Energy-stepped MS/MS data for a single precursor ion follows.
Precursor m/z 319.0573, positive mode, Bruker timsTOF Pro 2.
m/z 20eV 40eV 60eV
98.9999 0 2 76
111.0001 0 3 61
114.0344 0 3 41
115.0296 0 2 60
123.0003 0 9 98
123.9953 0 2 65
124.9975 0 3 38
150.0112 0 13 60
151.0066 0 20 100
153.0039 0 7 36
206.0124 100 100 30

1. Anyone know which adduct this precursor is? [M+H]+
2. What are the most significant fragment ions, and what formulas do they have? 206.0124 C9H5ClN3O+, 111.0001 C6H4Cl+
3. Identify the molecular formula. C12H10ClF3N4O
4. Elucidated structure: CN(CC(F)(F)F)C(=O)c1cnn(-c2cccc(Cl)c2)n1
